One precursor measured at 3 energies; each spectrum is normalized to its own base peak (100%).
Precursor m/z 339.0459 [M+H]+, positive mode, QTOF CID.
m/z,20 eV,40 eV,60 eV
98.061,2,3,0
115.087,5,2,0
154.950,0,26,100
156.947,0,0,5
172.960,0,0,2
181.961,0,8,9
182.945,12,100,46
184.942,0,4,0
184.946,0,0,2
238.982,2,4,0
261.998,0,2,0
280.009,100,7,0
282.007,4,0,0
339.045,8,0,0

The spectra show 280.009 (C11H11BrN3O+) as the strongest signal at low energy, with 154.950 (C6H4Br+) taking its place at high energy.
Question: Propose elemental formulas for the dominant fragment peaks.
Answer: 280.009 C11H11BrN3O+; 154.950 C6H4Br+
Question: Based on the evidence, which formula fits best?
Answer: C13H15BrN4O2
Question: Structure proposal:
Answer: N(Cc1noc(-c2cccc(Br)c2)n1)C(C)CC(N)=O
